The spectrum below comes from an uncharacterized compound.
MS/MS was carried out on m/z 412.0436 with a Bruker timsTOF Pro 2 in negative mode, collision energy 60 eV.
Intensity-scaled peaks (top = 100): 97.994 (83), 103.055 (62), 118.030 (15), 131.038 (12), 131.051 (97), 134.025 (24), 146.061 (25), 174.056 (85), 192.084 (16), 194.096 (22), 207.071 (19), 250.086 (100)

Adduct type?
[M-H]-
Monoisotopic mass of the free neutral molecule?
413.0504
Propose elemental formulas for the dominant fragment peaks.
250.086 C16H12NO2-; 194.096 C14H12N-; 146.061 C9H8NO-; 131.051 C9H7O-; 103.055 C8H7-
Which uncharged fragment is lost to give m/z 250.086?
C3H2N2O2S2
Empirical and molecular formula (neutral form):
C19H15N3O4S2
Total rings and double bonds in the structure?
14
Functional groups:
amide; aniline nitrogen; sulfonamide; benzene ring; furan; thiazole
Proposed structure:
C(=O)(Nc1ccc(S(=O)(=O)Nc2nccs2)cc1)c1oc2ccccc2c1C
